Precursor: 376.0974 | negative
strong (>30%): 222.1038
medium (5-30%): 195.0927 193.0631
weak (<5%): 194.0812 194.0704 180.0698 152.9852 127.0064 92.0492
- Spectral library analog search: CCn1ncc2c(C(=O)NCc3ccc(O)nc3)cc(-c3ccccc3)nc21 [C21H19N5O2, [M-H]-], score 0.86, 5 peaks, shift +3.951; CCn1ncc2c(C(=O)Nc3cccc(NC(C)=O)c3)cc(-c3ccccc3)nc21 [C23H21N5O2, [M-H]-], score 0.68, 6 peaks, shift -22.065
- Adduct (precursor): [M-H]-
- What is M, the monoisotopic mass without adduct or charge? 377.1043
- Possible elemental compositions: C20H16ClN5O (+0.9 ppm), C16H17FN5O3P (-1.7 ppm), C14H20FN3O6S (-2.7 ppm); 124 CHNOPSFCl formulas within 10 ppm
- Based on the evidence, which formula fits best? C20H16ClN5O
- Exercise: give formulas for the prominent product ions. 222.1038 C14H12N3-, 194.0704 C12H8N3-, 152.9852 C6H2ClN2O-
- What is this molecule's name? N-(5-chloropyridin-2-yl)-1-ethyl-6-phenyl-1H-pyrazolo[3,4-b]pyridine-4-carboxamide
- Identify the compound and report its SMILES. CCn1ncc2c(C(=O)Nc3ccc(Cl)cn3)cc(-c3ccccc3)nc21
- Which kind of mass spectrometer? Bruker timsTOF Pro 2
- CE: 40 eV
- CCS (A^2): 196.6
